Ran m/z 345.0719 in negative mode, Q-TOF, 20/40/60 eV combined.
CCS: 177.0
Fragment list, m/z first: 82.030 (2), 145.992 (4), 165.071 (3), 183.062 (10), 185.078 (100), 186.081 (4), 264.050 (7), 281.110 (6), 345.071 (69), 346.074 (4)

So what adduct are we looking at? [M-H]-
Loss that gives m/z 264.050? C4H3NO
Which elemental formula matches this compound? C17H15FN2O3S
double_bond_equivalents: 11
Which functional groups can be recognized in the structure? sulfonamide; benzene ring; aryl fluoride
Enter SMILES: O=S(=O)(Cc1ccon1)NC(c1ccccc1)c1cccc(F)c1
